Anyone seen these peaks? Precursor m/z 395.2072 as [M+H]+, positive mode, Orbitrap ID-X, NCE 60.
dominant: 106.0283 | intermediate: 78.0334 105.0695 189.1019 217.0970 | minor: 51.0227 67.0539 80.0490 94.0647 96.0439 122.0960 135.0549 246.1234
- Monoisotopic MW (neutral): 394.2005
- Looking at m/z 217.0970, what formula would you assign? C12H13N2O2+
- Neutral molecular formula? C22H26N4O3
- Groups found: amide, benzene ring, pyridine, piperidine
- Putative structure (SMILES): O=C(CNC(=O)C1CCCN(C(=O)c2ccncc2)C1)NCCc1ccccc1
